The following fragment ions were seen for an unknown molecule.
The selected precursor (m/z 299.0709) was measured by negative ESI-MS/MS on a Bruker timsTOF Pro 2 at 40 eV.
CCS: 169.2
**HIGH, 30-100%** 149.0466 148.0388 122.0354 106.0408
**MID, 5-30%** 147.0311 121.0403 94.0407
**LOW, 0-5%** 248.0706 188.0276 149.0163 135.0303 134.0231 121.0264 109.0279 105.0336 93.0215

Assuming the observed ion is [M-H]-, M is 299.0709 + 1.0073 = 300.0782 Da.
Neutral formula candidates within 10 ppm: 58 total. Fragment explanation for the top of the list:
C15H13ClN4O +1.3 ppm, 100%
C14H13N4O2P +1.9 ppm, 100%
C11H14FN4O3P -1.9 ppm, 100%
C12H14ClFN4O2 -2.5 ppm, 100%
C8H10ClFN10 +6.4 ppm, 100%
Fragments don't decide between C15H13ClN4O and C14H13N4O2P here. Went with C15H13ClN4O (+1.3 ppm, RDBE 11).
How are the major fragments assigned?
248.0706 C14H8N4O-, loss of CH4Cl
149.0466 C6H5N4O-, loss of C9H7Cl
148.0388 C6H4N4O-, loss of C9H8Cl
147.0311 C6H3N4O-, loss of C9H9Cl
135.0303 C5H3N4O-, loss of C10H9Cl
122.0354 C5H4N3O-, loss of C10H8ClN
106.0408 C5H4N3-, loss of C10H8ClNO
94.0407 C4H4N3-, loss of C11H8ClNO
Explained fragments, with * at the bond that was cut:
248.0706 *c1ccc2c(c1)CCC2Nc1ncnc2onc(*)c12
149.0466 *Nc1ncnc2onc(C)c12
148.0388 *Nc1ncnc2onc(C)c12
147.0311 *Nc1ncnc2onc(C)c12
Which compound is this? N-(5-chloro-2,3-dihydro-1H-inden-1-yl)-3-methyl-[1,2]oxazolo[5,4-d]pyrimidin-4-amine, C15H13ClN4O, SMILES Cc1noc2ncnc(NC3CCc4cc(Cl)ccc43)c12.
